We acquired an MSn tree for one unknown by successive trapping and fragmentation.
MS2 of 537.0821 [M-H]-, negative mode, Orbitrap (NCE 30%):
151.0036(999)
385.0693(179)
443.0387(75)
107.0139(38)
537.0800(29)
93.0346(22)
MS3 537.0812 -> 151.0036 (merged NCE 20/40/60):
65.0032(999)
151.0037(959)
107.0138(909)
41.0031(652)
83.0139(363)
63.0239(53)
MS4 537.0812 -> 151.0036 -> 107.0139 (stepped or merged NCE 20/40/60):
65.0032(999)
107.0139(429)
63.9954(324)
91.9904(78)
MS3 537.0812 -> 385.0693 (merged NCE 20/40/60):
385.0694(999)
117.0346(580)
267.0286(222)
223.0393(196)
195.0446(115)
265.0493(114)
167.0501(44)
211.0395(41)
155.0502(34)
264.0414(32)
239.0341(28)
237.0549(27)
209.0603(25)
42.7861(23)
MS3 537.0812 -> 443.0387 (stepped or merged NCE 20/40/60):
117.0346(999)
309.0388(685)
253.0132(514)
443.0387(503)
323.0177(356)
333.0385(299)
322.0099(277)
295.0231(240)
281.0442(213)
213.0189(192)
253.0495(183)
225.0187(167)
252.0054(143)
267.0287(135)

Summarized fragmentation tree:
C30H17O10- -(C7H4O4)-> C23H13O6-
C30H17O10- -(C6H6O)-> C24H11O9-
{"formula": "C30H18O10", "class": "Biflavonoids and polyflavonoids", "smiles": "O=c1c(-c2c(O)cc(O)c3c(=O)cc(-c4ccc(O)cc4)oc23)c(-c2ccc(O)cc2)oc2cc(O)cc(O)c12", "name": "3,8'-Biapigenin", "main_genus": "Hypericum"}
